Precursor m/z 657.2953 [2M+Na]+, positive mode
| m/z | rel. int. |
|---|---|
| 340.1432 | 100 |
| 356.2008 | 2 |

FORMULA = C17H20FN3O2
PRECURSOR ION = C34H40F2N6NaO4+
INSTRUMENT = Bruker timsTOF Pro 2
COLLISION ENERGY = 20/40/60 eV combined
CCS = 248.9
